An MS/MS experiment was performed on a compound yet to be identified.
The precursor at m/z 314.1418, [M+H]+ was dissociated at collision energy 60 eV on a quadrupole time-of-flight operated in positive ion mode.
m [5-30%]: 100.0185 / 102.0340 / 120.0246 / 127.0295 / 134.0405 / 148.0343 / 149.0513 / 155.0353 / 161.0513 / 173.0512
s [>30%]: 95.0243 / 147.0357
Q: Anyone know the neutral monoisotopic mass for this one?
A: 313.1339
Q: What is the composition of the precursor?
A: C16H17FN5O+
Q: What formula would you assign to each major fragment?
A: 161.0513 C9H6FN2+, 149.0513 C8H6FN2+, 147.0357 C8H4FN2+, 120.0246 C7H3FN+, 95.0243 C4H3N2O+
Q: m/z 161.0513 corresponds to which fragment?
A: C9H6FN2+
Q: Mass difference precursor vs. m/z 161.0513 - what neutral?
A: C7H11N3O
Q: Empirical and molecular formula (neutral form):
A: C16H16FN5O
Q: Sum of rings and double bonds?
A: 11
Q: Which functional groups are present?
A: amide; aniline nitrogen; nitrile; benzene ring; piperidine; pyrazole; aryl fluoride
Q: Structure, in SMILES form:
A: N#Cc1ccc(N2CCCC(NC(=O)c3cc[nH]n3)C2)c(F)c1
Q: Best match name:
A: N-[1-(4-cyano-2-fluorophenyl)piperidin-3-yl]-1H-pyrazole-3-carboxamide
